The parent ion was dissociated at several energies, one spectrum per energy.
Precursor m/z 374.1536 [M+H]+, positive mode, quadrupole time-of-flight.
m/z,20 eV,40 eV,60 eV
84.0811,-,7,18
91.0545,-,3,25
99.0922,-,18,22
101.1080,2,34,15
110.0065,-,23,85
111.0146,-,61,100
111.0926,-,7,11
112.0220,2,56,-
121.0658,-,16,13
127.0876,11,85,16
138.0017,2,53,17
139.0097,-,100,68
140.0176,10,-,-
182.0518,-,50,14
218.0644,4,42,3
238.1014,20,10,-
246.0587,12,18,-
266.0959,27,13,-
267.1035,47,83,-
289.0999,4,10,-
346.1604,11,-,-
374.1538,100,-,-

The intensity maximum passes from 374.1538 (C19H24N3O3S+) at low energy to 111.0146 (C5H5NS+) at high energy.
1. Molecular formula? C19H23N3O3S
2. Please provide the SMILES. O=C(Cc1csc(COc2ccc(C)cc2)n1)N1CCNC(=O)C1CC
